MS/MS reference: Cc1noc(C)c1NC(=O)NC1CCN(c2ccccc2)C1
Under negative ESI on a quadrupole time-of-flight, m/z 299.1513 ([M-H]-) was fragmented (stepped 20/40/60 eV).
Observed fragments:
# +++ (>30%)
258.125
# ++ (5-30%)
70.030 106.067 111.056 230.130 243.101 284.126
# + (<5%)
113.035 215.118
